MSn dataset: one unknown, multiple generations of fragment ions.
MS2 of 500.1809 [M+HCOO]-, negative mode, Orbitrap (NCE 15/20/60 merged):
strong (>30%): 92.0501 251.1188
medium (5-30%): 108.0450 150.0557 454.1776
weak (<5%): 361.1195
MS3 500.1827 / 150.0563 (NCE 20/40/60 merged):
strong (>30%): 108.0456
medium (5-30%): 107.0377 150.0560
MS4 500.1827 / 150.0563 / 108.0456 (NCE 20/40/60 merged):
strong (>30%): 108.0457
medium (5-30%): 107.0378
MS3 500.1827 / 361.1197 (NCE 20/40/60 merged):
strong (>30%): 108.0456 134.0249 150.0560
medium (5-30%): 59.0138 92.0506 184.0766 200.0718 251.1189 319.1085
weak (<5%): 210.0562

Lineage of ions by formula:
C28H26N3O6-, minus C20H18N2O4 gives C8H8NO2-, minus C2H2O gives C6H6NO-
C28H26N3O6-, minus C7H9NO2 gives C21H17N2O4-
formula: C27H25N3O4
smiles: CC(=O)N1CC(C(=O)N2c3ccccc3CCC2C(=O)Nc2ccccc2)Oc2ccccc21
